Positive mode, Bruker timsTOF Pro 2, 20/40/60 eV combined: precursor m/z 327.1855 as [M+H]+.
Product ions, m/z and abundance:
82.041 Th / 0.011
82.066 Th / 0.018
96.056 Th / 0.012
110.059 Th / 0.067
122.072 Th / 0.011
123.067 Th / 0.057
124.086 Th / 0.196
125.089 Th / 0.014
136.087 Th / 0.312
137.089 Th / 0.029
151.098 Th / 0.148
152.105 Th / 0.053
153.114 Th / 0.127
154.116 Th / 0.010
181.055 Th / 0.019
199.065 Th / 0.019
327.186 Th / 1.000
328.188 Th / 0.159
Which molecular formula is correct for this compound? C15H26N4O2S. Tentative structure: O=S(=O)(CCC1CCCCC1)NCc1nnc2n1CCCC2. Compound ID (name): 2-cyclohexyl-N-({5H,6H,7H,8H-[1,2,4]triazolo[4,3-a]pyridin-3-yl}methyl)ethane-1-sulfonamide.
